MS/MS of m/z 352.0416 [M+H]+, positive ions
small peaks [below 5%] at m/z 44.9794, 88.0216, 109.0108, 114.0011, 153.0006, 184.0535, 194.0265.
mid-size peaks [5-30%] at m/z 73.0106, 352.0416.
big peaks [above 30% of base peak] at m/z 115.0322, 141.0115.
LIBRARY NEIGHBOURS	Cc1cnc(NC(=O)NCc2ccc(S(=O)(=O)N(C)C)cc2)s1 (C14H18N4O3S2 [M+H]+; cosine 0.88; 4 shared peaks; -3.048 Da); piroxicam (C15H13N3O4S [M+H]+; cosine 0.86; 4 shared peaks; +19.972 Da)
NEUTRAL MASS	351.0347
FORMULA	C14H13N3O4S2
CLASS	Benzothiazines
NAME	meloxicam
SMILES	Cc1cnc(NC(=O)C2=C(O)c3ccccc3S(=O)(=O)N2C)s1
INSTRUMENT	Orbitrap ID-X
COLLISION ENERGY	merged NCE 15/20/30/60
